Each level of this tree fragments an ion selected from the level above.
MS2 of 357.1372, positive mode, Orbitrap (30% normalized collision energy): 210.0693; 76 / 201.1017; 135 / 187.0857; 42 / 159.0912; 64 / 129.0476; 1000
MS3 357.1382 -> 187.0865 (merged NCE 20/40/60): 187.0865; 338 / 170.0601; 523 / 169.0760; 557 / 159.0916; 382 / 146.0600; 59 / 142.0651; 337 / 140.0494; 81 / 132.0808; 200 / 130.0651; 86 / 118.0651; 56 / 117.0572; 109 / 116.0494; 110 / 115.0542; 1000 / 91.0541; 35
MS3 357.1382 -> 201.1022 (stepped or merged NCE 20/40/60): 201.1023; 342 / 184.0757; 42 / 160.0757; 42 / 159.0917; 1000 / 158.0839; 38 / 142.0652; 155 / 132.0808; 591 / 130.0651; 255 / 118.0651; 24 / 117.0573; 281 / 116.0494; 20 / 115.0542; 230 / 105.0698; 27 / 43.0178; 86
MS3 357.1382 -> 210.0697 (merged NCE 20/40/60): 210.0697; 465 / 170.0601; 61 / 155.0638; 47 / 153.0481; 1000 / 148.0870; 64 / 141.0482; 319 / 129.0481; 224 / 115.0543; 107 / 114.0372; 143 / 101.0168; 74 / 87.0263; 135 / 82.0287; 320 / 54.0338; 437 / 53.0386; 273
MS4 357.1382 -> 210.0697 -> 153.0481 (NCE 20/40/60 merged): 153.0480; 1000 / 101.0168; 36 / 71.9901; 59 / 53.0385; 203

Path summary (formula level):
C18H21N4O2S+ -(C7H10N2OS)-> C11H11N2O+
C18H21N4O2S+ -(C6H8N2OS)-> C12H13N2O+
C18H21N4O2S+ -(C9H9NO)-> C9H12N3OS+ -(C2H3NO)-> C7H9N2S+
What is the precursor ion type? [M+H]+. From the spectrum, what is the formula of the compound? C18H20N4O2S. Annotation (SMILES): c1(C)nc(NC(=O)C(Cc2c[nH]c3ccccc23)NC(C)=O)sc1C.
